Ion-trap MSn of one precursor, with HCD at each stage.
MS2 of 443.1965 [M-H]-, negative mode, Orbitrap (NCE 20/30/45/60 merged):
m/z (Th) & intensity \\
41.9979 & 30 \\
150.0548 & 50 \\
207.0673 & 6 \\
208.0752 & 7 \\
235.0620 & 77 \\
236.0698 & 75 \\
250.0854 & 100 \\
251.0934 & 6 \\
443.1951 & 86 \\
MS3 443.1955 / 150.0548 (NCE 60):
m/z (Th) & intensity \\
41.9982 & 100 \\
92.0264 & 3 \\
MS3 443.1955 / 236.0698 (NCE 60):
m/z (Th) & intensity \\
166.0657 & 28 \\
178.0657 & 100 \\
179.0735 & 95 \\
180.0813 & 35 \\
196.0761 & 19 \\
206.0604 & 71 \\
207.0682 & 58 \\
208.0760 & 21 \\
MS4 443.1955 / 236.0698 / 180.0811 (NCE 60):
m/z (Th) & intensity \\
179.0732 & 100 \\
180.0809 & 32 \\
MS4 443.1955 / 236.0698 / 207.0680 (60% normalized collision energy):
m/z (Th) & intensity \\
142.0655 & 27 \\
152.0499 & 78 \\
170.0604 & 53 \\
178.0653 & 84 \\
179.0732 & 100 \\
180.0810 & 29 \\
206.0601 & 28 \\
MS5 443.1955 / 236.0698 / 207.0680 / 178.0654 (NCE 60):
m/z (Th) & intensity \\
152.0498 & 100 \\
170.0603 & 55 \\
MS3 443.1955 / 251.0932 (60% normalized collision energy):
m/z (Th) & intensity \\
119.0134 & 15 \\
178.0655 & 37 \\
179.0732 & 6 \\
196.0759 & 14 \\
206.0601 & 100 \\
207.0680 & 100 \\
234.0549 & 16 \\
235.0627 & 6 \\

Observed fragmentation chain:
C27H27N2O4-, minus C11H14NO2 gives C16H13NO2-
Q: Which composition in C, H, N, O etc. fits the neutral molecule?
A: C27H28N2O4
Q: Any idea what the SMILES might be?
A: CCOc1ccc(C(CNC(=O)c2cccc(OC)c2)c2c[nH]c3ccccc23)cc1OC
